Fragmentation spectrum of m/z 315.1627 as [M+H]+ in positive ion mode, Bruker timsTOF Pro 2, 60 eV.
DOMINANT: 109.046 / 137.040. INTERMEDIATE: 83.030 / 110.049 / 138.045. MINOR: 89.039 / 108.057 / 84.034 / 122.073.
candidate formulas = C16H24ClFN2O (-2.2 ppm), C17H19FN4O (+3.6 ppm), C15H29Cl2FO (-8.0 ppm); 34 CHNOPSFCl formulas within 10 ppm
formula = C17H19FN4O
fragments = 137.040 C8H6FO+, 109.046 C7H6F+
groups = amide, benzene ring, pyrimidine, aryl fluoride
smiles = n1cccnc1N1CCCN(C(=O)c2cc(C)ccc2F)CC1
name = 1-(2-fluoro-5-methylbenzoyl)-4-(pyrimidin-2-yl)-1,4-diazepane
